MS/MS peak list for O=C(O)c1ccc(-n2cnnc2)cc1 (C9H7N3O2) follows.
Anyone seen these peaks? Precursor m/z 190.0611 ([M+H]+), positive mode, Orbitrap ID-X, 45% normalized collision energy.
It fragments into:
BIG PEAKS (30-100%): m/z 65.0383, 107.0488, 190.0611
MID-SIZE PEAKS (5-30%): m/z 43.0289, 70.0396, 92.0492, 104.0492, 116.0492, 119.0601, 135.0439, 146.0711, 148.0391
